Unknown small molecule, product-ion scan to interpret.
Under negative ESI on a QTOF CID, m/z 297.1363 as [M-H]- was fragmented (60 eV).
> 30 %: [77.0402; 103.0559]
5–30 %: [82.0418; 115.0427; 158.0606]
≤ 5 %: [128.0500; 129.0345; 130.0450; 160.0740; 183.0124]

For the [M-H]- case the neutral comes to 297.1363 + 1.0073 = 298.1436 Da.
formula_candidates=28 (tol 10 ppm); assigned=C16H18N4O2; error=+2.0 ppm; rdbe=10
MS2 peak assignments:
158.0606 C10H8NO-, loss of C6H9N3O
128.0500 C9H6N-, loss of C7H11N3O2
115.0427 C8H5N-, loss of C8H12N3O2
103.0559 C8H7-, loss of C8H10N4O2
82.0418 C3H4N3-, loss of C13H13NO2
77.0402 C6H5-, loss of C10H12N4O2
Everything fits CCn1nccc1NC(=O)C1CN(C)C(=O)c2ccccc21, a C16H18N4O2 molecule.
